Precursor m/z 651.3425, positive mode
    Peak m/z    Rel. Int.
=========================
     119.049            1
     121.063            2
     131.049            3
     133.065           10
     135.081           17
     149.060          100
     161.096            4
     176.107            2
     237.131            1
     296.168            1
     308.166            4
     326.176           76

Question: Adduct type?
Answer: [2M+H]+
Question: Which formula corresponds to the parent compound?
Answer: C20H23NO3
Question: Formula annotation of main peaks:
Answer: 326.176 C20H24NO3+; 308.166 C20H22NO2+; 161.096 C11H13O+; 149.060 C9H9O2+; 135.081 C9H11O+; 133.065 C9H9O+; 131.049 C9H7O+
Question: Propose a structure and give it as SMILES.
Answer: COc1ccc2c(c1)N(C(=O)c1ccc(C)c(CO)c1)CCCC2
Question: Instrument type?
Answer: Bruker timsTOF Pro 2
Question: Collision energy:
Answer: 60 eV
Question: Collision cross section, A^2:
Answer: 238.7
